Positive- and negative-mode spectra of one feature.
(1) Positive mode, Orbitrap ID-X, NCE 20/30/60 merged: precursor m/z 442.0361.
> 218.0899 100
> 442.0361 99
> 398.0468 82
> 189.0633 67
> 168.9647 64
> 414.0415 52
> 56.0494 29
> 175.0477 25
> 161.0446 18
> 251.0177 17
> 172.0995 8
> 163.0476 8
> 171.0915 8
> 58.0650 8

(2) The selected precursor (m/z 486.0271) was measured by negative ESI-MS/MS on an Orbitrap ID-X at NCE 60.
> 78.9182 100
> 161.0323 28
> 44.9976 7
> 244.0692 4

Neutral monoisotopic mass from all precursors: 441.0288 from 442.0361 as [M+H]+; 441.0289 from 486.0271 as [M+HCOO]-.
{"formula": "C18H15BrF3N3O2", "fragments": "from the [M+H]+ precursor, 414.0415 C17H16BrF3N3O+, 398.0468 C17H16BrF3N3+, 218.0899 C9H11F3N3+, 189.0633 C8H8F3N2+, 168.9647 C7H6Br+", "smiles": "O=C(Cc1ccccc1Br)N1CCN(c2ccnc(C(F)(F)F)c2)C(=O)C1"}
